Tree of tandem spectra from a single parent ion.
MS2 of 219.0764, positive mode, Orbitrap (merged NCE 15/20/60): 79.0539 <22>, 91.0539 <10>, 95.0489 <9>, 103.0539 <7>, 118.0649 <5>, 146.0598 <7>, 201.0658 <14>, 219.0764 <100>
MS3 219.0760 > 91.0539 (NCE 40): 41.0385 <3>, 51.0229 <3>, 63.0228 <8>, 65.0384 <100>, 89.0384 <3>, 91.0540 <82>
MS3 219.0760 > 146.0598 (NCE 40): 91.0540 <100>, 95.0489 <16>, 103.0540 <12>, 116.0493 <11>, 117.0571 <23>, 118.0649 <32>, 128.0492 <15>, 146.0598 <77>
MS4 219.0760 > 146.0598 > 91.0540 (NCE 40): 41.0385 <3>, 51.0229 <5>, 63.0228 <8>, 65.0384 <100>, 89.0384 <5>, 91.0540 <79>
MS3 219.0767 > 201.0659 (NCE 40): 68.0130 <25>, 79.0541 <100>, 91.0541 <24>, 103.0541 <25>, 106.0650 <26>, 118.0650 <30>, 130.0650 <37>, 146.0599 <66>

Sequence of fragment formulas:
C11H11N2O3+ -(C4H4N2O3)-> C7H7+
C11H11N2O3+ -(H2O)-> C11H9N2O2+
Adduct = [M+H]+
Formula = C11H10N2O3
Smiles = Cc1ccc(-n2[nH]c(C(=O)O)cc2=O)cc1
